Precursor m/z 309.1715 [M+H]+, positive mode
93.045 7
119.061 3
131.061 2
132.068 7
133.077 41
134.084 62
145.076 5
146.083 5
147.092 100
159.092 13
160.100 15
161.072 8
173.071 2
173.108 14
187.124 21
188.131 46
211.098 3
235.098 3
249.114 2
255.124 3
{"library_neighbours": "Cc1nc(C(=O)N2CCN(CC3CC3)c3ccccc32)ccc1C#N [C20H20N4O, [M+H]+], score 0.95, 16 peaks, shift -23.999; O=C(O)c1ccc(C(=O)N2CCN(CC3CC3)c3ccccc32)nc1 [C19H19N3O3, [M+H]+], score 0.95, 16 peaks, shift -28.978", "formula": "C18H20N4O", "fragments": "188.131 C12H16N2+; 187.124 C12H15N2+; 173.108 C11H13N2+; 160.100 C10H12N2+; 159.092 C10H11N2+; 147.092 C9H11N2+; 134.084 C8H10N2+; 133.077 C8H9N2+", "smiles": "Cc1nccc(C(=O)N2CCN(CC3CC3)c3ccccc32)n1", "instrument": "Bruker timsTOF Pro 2", "collision_energy": "40 eV", "ccs": "175.0"}
